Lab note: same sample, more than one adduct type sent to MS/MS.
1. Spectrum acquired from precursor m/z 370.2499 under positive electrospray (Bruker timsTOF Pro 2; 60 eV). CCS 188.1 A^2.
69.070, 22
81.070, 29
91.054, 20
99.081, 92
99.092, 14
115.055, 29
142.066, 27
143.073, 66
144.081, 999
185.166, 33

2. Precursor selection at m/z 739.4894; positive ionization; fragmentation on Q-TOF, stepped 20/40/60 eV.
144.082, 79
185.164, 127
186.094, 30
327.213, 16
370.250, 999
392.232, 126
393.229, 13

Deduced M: 369.2426 from 370.2499 as [M+H]+, 369.2411 from 739.4894 as [2M+H]+.
Molecular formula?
C22H31N3O2
Which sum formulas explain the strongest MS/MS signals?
from the [2M+H]+ precursor, 370.250 C22H32N3O2+, 185.164 C10H21N2O+, 144.082 C10H10N+
Structure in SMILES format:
C1CC(CN2CCN(C(=O)CCc3c[nH]c4ccc(C)cc34)CC2)CCO1
Assigned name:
3-(5-methyl-1H-indol-3-yl)-1-{4-[(oxan-4-yl)methyl]piperazin-1-yl}propan-1-one
